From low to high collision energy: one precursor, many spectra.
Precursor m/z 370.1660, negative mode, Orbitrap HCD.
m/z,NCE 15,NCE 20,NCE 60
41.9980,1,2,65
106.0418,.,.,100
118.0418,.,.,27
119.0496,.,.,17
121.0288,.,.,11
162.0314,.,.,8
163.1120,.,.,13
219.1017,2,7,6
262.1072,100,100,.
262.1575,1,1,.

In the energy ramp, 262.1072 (C14H16NO4-) starts as the base peak and 106.0418 (C7H6O-) ends as it.
1. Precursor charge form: [M-H]-
2. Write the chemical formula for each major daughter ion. 262.1072 C14H16NO4-; 163.1120 C11H15O-; 119.0496 C8H7O-; 118.0418 C8H6O-; 106.0418 C7H6O-; 41.9980 CNO-
3. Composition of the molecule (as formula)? C21H25NO5
4. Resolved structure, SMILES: CC(C)(C)Oc1ccc(CC(NC(=O)OCc2ccccc2)C(=O)O)cc1
5. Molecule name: Z-TYR(TBU)-OH
